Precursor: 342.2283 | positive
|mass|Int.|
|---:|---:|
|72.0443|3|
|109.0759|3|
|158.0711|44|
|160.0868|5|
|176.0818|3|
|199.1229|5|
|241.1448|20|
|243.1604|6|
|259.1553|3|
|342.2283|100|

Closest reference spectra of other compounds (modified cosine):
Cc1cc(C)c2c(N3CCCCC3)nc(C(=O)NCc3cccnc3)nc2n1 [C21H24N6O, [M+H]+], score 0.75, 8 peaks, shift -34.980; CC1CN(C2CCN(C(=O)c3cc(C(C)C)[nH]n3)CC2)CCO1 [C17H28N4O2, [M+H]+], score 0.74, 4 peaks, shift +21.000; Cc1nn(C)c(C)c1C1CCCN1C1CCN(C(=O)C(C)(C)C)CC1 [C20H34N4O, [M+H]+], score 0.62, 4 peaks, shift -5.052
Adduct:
[M+H]+
State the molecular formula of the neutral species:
C19H27N5O
Major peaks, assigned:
243.1604 C14H19N4+; 241.1448 C14H17N4+; 158.0711 C9H8N3+
Proposed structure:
CCN(CC)C(=O)c1nc(N2CCCCC2)c2c(C)cc(C)nc2n1
Name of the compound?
N,N-DIETHYL-5,7-DIMETHYL-4-(PIPERIDIN-1-YL)PYRIDO[2,3-D]PYRIMIDINE-2-CARBOXAMIDE
Which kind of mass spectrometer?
Orbitrap ID-X
CE:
merged NCE 20/60
